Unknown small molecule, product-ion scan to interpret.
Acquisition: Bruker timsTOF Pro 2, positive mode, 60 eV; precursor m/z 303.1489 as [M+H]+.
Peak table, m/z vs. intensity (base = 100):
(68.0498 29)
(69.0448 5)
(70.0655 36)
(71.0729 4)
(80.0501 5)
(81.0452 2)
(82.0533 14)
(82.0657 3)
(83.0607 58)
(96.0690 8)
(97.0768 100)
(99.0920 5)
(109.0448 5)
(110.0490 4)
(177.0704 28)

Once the [M+H]+ adduct is accounted for, M = 303.1489 - 1.0073 = 302.1416 Da.
Mass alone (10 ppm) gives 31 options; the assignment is C12H22N4O3S, error +1.2 ppm, RDBE 4.
Peak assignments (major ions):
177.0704 C6H13N2O2S+, loss of C6H10N2O
97.0768 C5H9N2+, loss of C7H14N2O3S
96.0690 C5H8N2+, loss of C7H15N2O3S
83.0607 C4H7N2+, loss of C8H16N2O3S
82.0533 C4H6N2+, loss of C8H17N2O3S
70.0655 C4H8N+, loss of C8H15N3O3S
68.0498 C4H6N+, loss of C8H17N3O3S
Substructure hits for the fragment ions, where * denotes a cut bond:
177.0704 *CN1CCN(S(C)(=O)=O)CC1
97.0768 *CN1CCN(*)CC1
96.0690 *CN1CCN(*)CC1
83.0607 *N1CCN(*)CC1
Pretty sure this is 1-[(5-tert-butyl-1,2,4-oxadiazol-3-yl)methyl]-4-methanesulfonylpiperazine, C12H22N4O3S, SMILES CC(C)(C)c1nc(CN2CCN(S(C)(=O)=O)CC2)no1.
